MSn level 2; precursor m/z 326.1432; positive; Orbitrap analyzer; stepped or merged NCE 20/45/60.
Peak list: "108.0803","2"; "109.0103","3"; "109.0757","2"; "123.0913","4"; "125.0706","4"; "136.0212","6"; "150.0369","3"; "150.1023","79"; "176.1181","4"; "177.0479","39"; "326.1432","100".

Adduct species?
[M+H]+
What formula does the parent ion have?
C17H20N5S+
Which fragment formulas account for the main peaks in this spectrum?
177.0479 C9H9N2S+, 176.1181 C10H14N3+, 150.1023 C8H12N3+, 136.0212 C7H6NS+
Molecular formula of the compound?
C17H19N5S
Rings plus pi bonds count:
11
Which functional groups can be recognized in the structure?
aniline nitrogen, benzene ring, piperazine, pyrimidine
Structure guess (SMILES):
Cc1cc(C)nc(N2CCN(c3nsc4ccccc34)CC2)n1
